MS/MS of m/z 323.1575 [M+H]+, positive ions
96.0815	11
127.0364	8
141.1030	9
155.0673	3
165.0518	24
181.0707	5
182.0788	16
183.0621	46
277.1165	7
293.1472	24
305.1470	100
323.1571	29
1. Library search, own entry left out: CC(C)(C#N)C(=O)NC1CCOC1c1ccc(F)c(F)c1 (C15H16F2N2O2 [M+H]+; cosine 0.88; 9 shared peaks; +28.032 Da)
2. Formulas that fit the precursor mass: C18H24FO2P (+1.3 ppm), C17H20F2N2O2 (+2.9 ppm), C17H23FN2OS (-4.0 ppm), C11H22N4O7 (+4.3 ppm); 37 CHNOPSFCl formulas within 10 ppm
3. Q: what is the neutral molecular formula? C17H20F2N2O2
4. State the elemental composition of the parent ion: C17H21F2N2O2+
5. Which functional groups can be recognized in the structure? amide, nitrile, benzene ring, aryl fluoride
6. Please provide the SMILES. CCC(C#N)(CC)C(=O)NC1CCOC1c1ccc(F)c(F)c1
7. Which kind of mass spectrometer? Bruker timsTOF Pro 2
8. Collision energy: 20 eV
9. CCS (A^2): 174.5
